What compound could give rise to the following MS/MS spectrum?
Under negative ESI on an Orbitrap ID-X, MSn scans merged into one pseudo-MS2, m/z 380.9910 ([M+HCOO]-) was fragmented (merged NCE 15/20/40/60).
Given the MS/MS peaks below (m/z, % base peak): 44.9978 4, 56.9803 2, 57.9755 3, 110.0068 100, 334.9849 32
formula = C14H13BrN2OS
smiles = O=C(CCSc1ccccn1)Nc1ccc(Br)cc1
